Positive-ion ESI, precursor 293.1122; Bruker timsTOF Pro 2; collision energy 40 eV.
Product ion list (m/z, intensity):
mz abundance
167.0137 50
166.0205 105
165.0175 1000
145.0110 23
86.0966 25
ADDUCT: [M+H]+
FORMULA: C15H17FN2OS
SMILES: CC(NC(=O)NCc1cc2cc(F)ccc2s1)C1CC1
